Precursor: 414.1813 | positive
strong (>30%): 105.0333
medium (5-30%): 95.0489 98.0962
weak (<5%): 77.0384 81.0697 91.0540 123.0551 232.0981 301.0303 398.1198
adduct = [M+H]+
neutral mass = 413.1739
candidate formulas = C25H23N3O3 (+0.2 ppm), C23H25F2N3S (+0.7 ppm), C11H28N9O4PS (+4.3 ppm); 61 CHNOPSFCl formulas within 5 ppm
formula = C25H23N3O3
class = Benzimidazoles
smiles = COC(=O)c1ccc2c(c1)nc(NC(=O)c1ccccc1)n2CCCc1ccccc1
instrument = Orbitrap ID-X
collision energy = 45% (normalized)
